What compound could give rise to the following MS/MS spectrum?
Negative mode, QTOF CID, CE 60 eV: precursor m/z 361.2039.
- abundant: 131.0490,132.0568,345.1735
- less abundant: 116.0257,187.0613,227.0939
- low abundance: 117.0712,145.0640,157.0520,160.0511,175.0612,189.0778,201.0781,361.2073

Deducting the [M-H]- adduct from the precursor gives 361.2039 + 1.0073 = 362.2112 Da.
38 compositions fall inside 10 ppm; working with C22H26N4O (+1.4 ppm; RDBE 12).
Annotated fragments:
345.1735 C21H21N4O-, loss of CH4
227.0939 C12H11N4O-, loss of C10H14
201.0781 C10H9N4O-, loss of C12H16
187.0613 C9H7N4O-, loss of C13H18
132.0568 C7H6N3-, loss of C15H19NO
117.0712 C9H9-, loss of C13H16N4O
116.0257 C6H2N3-, loss of C16H23NO
It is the C22H26N4O compound drawn as c1(C(=O)N2CCC(Cc3ccc(C(C)C)cc3)C2)ccnc2[nH]c(C)nc12.
